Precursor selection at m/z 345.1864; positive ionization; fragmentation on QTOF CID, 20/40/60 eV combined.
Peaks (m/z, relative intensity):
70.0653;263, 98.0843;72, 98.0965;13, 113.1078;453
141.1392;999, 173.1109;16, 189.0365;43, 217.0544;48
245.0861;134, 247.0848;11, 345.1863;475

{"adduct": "[M+H]+", "formula": "C17H24N6S", "smiles": "C1CN(C)CCN1CCCSc1nnc2n(C)c3ccccc3n12"}
